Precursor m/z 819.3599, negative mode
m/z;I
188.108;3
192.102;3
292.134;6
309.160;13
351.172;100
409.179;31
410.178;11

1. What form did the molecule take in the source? [2M-H]-
2. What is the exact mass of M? 410.1842
3. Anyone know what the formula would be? C23H26N2O5
4. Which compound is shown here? 2-(4-{2-[2-(2-acetyl-1,2,3,4-tetrahydroisoquinolin-1-yl)acetamido]ethyl}phenoxy)acetic acid
5. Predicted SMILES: CC(=O)N1CCc2ccccc2C1CC(=O)NCCc1ccc(OCC(=O)O)cc1
6. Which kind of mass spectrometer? Bruker timsTOF Pro 2
7. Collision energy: 60 eV
8. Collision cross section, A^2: 270.8
